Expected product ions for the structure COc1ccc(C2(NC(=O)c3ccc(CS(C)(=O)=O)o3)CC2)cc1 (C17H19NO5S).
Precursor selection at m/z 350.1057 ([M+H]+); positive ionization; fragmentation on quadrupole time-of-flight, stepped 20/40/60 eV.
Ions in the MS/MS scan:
strong (>30%): 91.0547 108.0211 147.0816 165.0920 187.0068 271.1207 350.1063
medium (5-30%): 115.0549
